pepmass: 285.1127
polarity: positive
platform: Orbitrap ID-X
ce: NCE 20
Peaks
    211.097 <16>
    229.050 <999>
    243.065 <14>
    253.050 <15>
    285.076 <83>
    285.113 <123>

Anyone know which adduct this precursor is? [M+H]+
Deduce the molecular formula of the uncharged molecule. C17H16O4
Which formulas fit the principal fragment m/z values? 229.050 C13H9O4+
In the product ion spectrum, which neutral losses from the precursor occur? C4H8 (butene) to 229.050
Which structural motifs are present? methoxy, benzene ring, furan, prenyl
Give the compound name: Swietenocoumarin B
Annotated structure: c1(OC)c2ccoc2c(CC=C(C)C)c2oc(=O)ccc12
Known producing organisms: Dorstenia gigas, Chloroxylon faho
